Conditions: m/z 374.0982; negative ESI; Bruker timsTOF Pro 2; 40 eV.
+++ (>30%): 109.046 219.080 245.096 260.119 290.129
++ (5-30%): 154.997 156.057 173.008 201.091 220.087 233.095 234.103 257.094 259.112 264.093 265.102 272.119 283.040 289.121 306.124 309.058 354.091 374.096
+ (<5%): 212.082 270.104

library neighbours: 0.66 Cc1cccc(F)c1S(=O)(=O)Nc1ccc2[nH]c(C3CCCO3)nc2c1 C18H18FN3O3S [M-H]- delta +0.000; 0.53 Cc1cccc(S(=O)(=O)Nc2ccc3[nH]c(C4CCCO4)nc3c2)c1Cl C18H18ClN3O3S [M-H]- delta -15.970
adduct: [M-H]-
formula: C18H18FN3O3S
precursor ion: C18H17FN3O3S-
fragments: 354.091 C18H16N3O3S-, 173.008 C7H6FO2S-, 156.057 C9H6N3-, 154.997 C7H4FOS-, 109.046 C7H6F-
groups: aniline nitrogen, sulfonamide, benzene ring, imidazole, aryl fluoride
smiles: Cc1cccc(S(=O)(=O)Nc2ccc3[nH]c(C4CCCO4)nc3c2)c1F
